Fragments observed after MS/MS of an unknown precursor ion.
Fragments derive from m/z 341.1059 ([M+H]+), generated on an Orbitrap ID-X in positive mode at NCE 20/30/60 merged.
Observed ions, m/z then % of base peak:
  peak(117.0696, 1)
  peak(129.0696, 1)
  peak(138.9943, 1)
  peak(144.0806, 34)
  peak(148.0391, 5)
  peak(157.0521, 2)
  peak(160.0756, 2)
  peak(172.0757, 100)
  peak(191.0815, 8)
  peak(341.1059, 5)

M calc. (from [M+H]+): 341.1059 - 1.0073 = 340.0986 Da
Filtering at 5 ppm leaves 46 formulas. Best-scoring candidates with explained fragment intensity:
C12H17ClN8S +0.2 ppm, 100%
C14H14F2N4O4 +0.9 ppm, 100%
C19H17ClN2O2 +2.3 ppm, 100%
C18H17N2O3P +2.8 ppm, 100%
Both C19H17ClN2O2 and C12H17ClN8S annotate the same product ions, yet the formula is C19H17ClN2O2 (+2.3 ppm, RDBE 12).
Can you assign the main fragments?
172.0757 C11H10NO+, loss of C8H8ClNO
144.0806 C10H10N+, loss of C9H8ClNO2
Cleavage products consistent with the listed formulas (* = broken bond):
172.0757 *Cc1cc2ccc(C)cc2[nH]c1=O
Hence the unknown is Cc1ccc2cc(CN(C)C(=O)c3cccc(Cl)c3)c(=O)[nH]c2c1, corresponding to C19H17ClN2O2.
